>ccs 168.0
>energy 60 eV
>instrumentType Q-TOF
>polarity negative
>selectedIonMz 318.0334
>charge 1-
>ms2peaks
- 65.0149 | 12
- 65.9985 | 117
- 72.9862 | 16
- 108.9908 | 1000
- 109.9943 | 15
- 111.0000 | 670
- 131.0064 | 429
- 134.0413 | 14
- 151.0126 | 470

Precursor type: [M-H]-
Monoisotopic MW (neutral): 319.0402
Best-matching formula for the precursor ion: C12H8F4N3OS-
Major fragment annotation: 108.9908 C3F3O-
m/z 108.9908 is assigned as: C3F3O-
Product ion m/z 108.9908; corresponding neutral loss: C9H8FN3S
What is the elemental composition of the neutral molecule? C12H9F4N3OS
What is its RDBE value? 8
Present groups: amide; benzene ring; trifluoromethyl; aryl fluoride
What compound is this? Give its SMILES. O=C(CC(F)(F)F)Nc1nnc(Cc2ccc(F)cc2)s1
Proper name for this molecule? 3,3,3-trifluoro-N-{5-[(4-fluorophenyl)methyl]-1,3,4-thiadiazol-2-yl}propanamide
